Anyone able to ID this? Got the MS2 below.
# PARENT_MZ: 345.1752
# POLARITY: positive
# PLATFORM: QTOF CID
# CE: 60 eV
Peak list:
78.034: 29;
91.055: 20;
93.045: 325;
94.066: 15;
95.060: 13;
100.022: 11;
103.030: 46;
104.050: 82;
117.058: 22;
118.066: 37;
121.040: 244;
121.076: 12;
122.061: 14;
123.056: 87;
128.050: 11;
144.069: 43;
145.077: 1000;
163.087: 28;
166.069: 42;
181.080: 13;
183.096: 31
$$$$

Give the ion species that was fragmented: [M+H]+
Monoisotopic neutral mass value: 344.1671
Which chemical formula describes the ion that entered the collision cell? C18H25N4OS+
Annotated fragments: 145.077 C9H9N2+, 121.040 C6H5N2O+, 93.045 C5H5N2+
Ion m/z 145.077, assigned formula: C9H9N2+
Precursor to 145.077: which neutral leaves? C9H16N2OS
Neutral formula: C18H24N4OS
Degree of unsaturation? 9
Does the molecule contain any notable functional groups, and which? amide, aniline nitrogen, pyridine, piperidine, thiazole
Structure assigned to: 3-[4-(4-methyl-1,3-thiazol-2-yl)piperidine-1-carbonyl]-N-(propan-2-yl)pyridin-2-amine
Annotated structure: n1cccc(C(=O)N2CCC(c3nc(C)cs3)CC2)c1NC(C)C
